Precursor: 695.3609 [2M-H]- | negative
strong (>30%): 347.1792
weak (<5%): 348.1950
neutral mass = 348.1849
formula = C19H25FN2O3
instrument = Bruker timsTOF Pro 2
collision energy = 40 eV
ccs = 267.0
